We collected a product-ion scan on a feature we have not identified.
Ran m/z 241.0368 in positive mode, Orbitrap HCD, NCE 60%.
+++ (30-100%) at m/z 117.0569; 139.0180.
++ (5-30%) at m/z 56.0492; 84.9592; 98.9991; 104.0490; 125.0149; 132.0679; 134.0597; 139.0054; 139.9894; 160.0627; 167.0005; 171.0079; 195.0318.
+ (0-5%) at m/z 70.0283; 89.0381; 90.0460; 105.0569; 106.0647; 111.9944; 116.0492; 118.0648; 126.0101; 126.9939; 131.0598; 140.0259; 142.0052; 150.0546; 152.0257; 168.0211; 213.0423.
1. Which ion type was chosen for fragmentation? [M+H]+
2. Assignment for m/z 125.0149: C7H6Cl+
3. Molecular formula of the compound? C10H9ClN2O3
4. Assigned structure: O=C(O)c1cc(N2CCNC2=O)ccc1Cl
5. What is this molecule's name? 2-chloro-5-(2-oxoimidazolidin-1-yl)benzoic acid
